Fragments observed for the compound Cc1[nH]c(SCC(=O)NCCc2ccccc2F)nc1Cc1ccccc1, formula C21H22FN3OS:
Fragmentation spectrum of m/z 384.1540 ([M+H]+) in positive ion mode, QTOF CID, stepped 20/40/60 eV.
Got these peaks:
91.0549	45
103.0549	63
117.0706	50
123.0610	87	C8H8F+
128.0567	87
130.0658	26
139.0330	66	C6H7N2S+
144.0814	161
162.0382	51
167.0281	24	C7H7N2OS+
186.0380	87
203.0646	669
217.0800	75
245.0753	685
384.1550	999	C21H23FN3OS+
CCS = 194.1
